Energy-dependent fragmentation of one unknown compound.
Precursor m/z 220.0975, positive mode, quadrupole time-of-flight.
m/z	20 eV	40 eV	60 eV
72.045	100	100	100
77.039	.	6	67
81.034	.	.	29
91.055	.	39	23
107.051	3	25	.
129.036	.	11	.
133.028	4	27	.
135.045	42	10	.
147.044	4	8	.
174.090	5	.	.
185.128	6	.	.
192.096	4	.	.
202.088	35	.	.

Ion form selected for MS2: [M+H-CH3OH]+
Peak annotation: 202.088 C12H12NO2+, 135.045 C8H7O2+, 133.028 C8H5O2+, 107.051 C7H7O+, 91.055 C7H7+, 81.034 C5H5O+, 77.039 C6H5+, 72.045 C3H6NO+
Formula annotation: C13H17NO4
Structural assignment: COC(C)(C)C(=O)NCc1ccc(C(=O)O)cc1
